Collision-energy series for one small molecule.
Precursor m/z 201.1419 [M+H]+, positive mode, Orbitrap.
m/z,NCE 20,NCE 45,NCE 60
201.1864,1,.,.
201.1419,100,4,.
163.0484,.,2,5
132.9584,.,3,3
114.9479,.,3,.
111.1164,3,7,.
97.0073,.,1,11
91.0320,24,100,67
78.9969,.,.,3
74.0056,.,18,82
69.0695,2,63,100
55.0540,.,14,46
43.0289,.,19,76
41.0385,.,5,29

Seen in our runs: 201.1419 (C10H21N2S+) tops the low-energy scan, 69.0695 (C5H9+) tops the high-energy scan.
1. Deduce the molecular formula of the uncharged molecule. C10H20N2S
2. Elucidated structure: CSC1=NC(C)(C)CCC(C)(C)N1
